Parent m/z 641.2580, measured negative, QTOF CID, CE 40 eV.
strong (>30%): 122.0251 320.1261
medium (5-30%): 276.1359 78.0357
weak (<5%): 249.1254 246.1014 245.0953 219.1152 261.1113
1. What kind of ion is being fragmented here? [2M-H]-
2. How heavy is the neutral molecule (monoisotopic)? 321.1325
3. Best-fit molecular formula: C15H19N3O5
4. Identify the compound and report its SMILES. CNC(=O)C1(COC)CCCN1C(=O)c1ccc(C(=O)O)nc1
